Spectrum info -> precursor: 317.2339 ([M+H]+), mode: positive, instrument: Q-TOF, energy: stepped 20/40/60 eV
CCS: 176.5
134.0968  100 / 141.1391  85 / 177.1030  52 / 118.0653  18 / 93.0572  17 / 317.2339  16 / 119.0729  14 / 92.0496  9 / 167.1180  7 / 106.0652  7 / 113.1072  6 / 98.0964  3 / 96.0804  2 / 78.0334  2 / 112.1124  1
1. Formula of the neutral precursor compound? C18H28N4O
2. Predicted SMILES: CC(C)C(NC(=O)N1CCC2CCC(C1)N2C)c1ccccn1
